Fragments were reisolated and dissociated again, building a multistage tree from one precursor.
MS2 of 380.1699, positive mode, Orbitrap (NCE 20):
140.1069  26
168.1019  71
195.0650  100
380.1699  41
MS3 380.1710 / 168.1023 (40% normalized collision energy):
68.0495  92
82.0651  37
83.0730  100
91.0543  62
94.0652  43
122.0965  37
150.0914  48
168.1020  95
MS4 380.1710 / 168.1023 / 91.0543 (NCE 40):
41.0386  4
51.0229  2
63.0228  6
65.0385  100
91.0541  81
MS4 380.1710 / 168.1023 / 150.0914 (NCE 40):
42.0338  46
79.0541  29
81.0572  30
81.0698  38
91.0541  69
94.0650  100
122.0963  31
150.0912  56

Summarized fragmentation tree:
C19H26NO7+, minus C10H12O5 gives C9H14NO2+, minus C2H7NO2 gives C7H7+
C19H26NO7+, minus C10H12O5 gives C9H14NO2+, minus H2O gives C9H12NO+
ADDUCT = [M+H]+
FORMULA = C19H25NO7
SMILES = CN1C2CCC1CC(OC(=O)c1cc(OC)c(OC)c(OC)c1)(C(=O)O)C2
